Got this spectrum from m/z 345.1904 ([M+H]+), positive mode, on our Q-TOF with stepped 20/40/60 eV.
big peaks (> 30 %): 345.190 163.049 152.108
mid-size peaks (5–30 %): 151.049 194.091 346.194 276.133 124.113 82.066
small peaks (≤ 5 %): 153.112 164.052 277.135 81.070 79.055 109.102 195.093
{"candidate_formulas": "C16H23F3N4O (+2.1 ppm), C19H22F2N4 (+5.4 ppm), C12H30FN4O2PS (+5.8 ppm); 45 CHNOPSFCl formulas within 10 ppm", "formula": "C16H23F3N4O", "rdbe": "6", "smiles": "CN(Cc1nccn1CC(F)(F)F)C(=O)C1CCCNC1C1CC1"}
